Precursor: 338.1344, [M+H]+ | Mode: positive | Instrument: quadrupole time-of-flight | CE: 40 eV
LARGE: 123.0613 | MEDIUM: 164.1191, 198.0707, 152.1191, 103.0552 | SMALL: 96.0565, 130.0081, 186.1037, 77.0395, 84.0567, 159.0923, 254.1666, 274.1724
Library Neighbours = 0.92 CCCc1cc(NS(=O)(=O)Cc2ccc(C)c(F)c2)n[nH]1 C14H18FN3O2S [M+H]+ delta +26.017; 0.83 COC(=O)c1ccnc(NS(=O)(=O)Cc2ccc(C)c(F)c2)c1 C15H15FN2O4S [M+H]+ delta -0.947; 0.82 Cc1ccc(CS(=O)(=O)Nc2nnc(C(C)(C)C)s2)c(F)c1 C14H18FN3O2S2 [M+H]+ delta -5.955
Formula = C16H20FN3O2S
Groups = sulfonamide; benzene ring; pyrazole; aryl fluoride
Smiles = C1CCC(c2cc(NS(=O)(=O)Cc3ccc(C)cc3F)n[nH]2)C1
